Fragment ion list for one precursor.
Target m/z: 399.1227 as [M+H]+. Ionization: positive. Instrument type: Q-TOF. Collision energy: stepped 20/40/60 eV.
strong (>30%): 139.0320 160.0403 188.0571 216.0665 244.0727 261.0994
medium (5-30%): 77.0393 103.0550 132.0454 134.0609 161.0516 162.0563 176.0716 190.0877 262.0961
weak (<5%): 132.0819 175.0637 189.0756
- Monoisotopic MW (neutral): 398.1146
- Annotate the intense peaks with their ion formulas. 189.0756 C9H9N4O+; 139.0320 C8H8Cl+; 134.0609 C8H8NO+; 132.0454 C8H6NO+; 103.0550 C8H7+; 77.0393 C6H5+
- Give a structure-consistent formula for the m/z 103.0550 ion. C8H7+
- Based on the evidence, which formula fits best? C20H19ClN4O3
- Total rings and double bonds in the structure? 13
- Connectivity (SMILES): Cc1c(C(=O)NC(C)c2cccc(Cl)c2)nnn1-c1ccc2c(c1)OCCO2
